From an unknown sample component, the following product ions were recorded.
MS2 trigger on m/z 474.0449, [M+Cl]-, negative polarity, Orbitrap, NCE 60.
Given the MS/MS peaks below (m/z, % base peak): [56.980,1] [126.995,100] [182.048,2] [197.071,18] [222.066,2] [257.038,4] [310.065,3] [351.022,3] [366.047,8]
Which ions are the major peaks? 257.038 C15H10ClO2-; 126.995 C6H4ClO-. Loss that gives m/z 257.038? C7H8ClN3OS. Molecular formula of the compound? C22H18ClN3O3S. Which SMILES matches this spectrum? CC(Oc1cccc(Cl)c1)C(=O)Nc1ccc2c(c1)Sc1ncccc1C(=O)N2C.
